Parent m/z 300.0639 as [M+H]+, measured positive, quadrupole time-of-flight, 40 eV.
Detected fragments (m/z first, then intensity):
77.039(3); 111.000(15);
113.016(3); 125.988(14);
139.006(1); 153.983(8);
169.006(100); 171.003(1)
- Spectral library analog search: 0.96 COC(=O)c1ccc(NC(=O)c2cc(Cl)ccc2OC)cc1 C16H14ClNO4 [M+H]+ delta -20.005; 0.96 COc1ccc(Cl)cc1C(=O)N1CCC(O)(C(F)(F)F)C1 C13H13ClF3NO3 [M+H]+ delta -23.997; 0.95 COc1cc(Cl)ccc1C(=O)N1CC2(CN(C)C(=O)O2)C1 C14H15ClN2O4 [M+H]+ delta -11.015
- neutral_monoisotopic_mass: 299.0561
- Possible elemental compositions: C13H14ClNO5 (+1.9 ppm), C12H14NO6P (+2.5 ppm), C9H7F2N7O3 (-4.1 ppm), C7H14F4NO5P (+6.9 ppm), C12H11F2N3O2S (+8.8 ppm); 53 CHNOPSFCl formulas within 10 ppm
- Composition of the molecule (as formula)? C13H14ClNO5
- Interpret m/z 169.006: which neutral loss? C5H9NO3
- functional_groups: carboxylic acid; amide; methoxy; benzene ring; morpholine; aryl chloride
- Annotated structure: COc1ccc(Cl)cc1C(=O)N1CCOC(C(=O)O)C1
